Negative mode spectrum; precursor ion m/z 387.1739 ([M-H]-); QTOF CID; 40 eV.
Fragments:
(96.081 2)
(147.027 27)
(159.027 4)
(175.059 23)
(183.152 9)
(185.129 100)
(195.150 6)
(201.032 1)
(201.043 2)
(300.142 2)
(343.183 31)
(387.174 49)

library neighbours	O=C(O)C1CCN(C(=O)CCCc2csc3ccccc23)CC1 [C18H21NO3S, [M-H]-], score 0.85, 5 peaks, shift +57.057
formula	C21H28N2O3S
precursor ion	C21H27N2O3S-
fragments	343.183 C20H27N2OS-; 185.129 C9H17N2O2-; 147.027 C9H7S-
smiles	CN(CC(=O)O)C1CCCN(C(=O)CCCc2csc3ccccc23)CC1
